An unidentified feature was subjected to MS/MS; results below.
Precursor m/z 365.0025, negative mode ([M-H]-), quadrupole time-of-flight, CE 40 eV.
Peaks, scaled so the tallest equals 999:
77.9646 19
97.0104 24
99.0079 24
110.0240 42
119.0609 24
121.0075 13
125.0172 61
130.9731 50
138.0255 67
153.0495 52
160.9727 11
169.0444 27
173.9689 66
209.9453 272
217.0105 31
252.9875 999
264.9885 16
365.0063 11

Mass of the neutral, [M-H]- basis: 365.0025 + 1.0073 = 366.0098 Da
Entry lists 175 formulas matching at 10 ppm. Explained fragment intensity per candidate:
C13H10N4O5S2 +1.4 ppm, 100%
C10H11FN4O6S2 -1.7 ppm, 100%
C12H15ClN2O5S2 -3.6 ppm, 100%
Candidates C12H15ClN2O5S2 and C13H10N4O5S2 share identical fragment coverage; final call C12H15ClN2O5S2 (-3.6 ppm, RDBE 6).
With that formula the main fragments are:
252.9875 C7H10ClN2O2S2-, loss of C5H4O3
209.9453 C5H5ClNO2S2-, loss of C7H9NO3
173.9689 C5H4NO2S2-, loss of C7H10ClNO3
130.9731 C5H4ClS-, loss of C7H10N2O5S
110.0240 C5H4NO2-, loss of C7H10ClNO3S2
Substructure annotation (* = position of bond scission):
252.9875 *N(*)CCNS(=O)(=O)c1cc(C)c(Cl)s1
209.9453 *NS(=O)(=O)c1cc(C)c(Cl)s1
173.9689 *NS(=O)(=O)c1cc(C)c(*)s1
130.9731 *c1cc(C)c(Cl)s1
The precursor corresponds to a C12H15ClN2O5S2 species with structure Cc1cc(S(=O)(=O)NCCN2CC(C(=O)O)CC2=O)sc1Cl.
